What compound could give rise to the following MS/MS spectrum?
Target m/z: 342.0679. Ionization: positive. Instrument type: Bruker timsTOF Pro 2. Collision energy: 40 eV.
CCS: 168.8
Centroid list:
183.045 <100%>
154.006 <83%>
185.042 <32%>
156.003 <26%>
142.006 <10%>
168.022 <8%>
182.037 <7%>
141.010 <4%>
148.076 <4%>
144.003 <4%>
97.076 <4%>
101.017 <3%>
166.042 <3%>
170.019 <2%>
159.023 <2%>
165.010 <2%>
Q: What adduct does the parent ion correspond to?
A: [M+H]+
Q: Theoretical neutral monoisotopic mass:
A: 341.0601
Q: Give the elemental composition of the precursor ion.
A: C14H17ClN3O3S+
Q: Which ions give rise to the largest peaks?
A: 182.037 C9H9ClNO+, 168.022 C8H7ClNO+, 154.006 C7H5ClNO+, 148.076 C9H10NO+, 142.006 C6H5ClNO+, 141.010 C7H6ClO+, 97.076 C5H9N2+
Q: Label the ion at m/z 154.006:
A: C7H5ClNO+
Q: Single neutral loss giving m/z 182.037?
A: C5H8N2O2S
Q: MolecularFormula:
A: C14H16ClN3O3S
Q: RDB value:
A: 8
Q: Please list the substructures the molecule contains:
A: aniline nitrogen, sulfonamide, benzene ring, imidazole, aryl chloride
Q: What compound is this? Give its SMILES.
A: Cc1nc(S(=O)(=O)N2CC(C)Oc3c(Cl)cccc32)cn1C
